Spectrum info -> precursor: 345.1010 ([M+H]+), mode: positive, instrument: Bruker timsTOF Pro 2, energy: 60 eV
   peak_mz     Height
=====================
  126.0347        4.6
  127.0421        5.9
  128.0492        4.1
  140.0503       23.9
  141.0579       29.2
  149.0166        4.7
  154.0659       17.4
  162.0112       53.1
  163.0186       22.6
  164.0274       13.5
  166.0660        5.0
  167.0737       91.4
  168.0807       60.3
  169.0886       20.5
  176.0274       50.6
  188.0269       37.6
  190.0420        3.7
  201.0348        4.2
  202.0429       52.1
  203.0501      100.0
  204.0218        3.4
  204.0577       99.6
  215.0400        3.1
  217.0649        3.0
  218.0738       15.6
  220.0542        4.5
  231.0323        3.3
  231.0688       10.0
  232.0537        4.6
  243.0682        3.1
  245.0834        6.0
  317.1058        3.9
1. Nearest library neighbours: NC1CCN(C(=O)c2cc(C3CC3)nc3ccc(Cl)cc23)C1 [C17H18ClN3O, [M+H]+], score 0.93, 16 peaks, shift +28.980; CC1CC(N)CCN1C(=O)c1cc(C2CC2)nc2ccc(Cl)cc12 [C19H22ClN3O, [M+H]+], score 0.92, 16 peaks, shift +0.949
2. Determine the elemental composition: C18H17ClN2O3
3. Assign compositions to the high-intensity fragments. 204.0577 C12H11ClN+; 202.0429 C12H9ClN+; 168.0807 C12H10N+; 167.0737 C12H9N+; 162.0112 C9H5ClN+
4. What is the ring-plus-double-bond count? 11
5. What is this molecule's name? 1-(6-chloro-2-cyclopropylquinoline-4-carbonyl)pyrrolidine-3-carboxylic acid
6. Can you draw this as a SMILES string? O=C(O)C1CCN(C(=O)c2cc(C3CC3)nc3ccc(Cl)cc23)C1
